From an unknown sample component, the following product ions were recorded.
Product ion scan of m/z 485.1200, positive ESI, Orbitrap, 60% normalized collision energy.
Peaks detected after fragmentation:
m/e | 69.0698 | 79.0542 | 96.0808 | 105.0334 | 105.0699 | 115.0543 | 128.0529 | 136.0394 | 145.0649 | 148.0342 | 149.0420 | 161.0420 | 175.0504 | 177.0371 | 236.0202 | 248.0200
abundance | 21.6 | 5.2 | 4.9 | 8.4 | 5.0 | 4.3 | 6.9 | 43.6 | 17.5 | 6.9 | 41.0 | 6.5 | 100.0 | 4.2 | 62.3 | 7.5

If [M+H]+ is correct, the neutral compound is 485.1200 - 1.0073 = 484.1127 Da.
Against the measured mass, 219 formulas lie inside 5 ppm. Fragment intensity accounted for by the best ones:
C18H23F3N2O8S 0.0 ppm, 100%
C24H24N2O5S2 +0.1 ppm, 100%
C22H18F2N6O3S -0.4 ppm, 100%
Fragment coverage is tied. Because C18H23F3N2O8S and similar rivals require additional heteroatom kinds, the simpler C24H24N2O5S2 is chosen (+0.1 ppm; RDBE 14).
What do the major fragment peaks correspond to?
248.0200 C12H10NOS2+, loss of C12H15NO4
236.0202 C11H10NOS2+, loss of C13H15NO4
149.0420 C9H9S+, loss of C15H16N2O5S
145.0649 C10H9O+, loss of C14H16N2O4S2
136.0394 C7H6NO2+, loss of C17H19NO3S2
105.0334 C7H5O+, loss of C17H20N2O4S2; benzoyl
69.0698 C5H9+, loss of C19H16N2O5S2
Each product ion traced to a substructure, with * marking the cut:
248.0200 *CN1C(=O)C(=Cc2ccc(C)cc2)SC1=S
236.0202 *N1C(=O)C(=Cc2ccc(C)cc2)SC1=S
149.0420 *SC(*)=Cc1ccc(C)cc1
145.0649 *C(=O)C(*)=Cc1ccc(C)cc1
Structure: Cc1ccc(C=C2SC(=S)N(CCCCCC(=O)Nc3ccc(C(=O)O)c(O)c3)C2=O)cc1 (C24H24N2O5S2).
Chemical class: Benzoic acids and derivatives
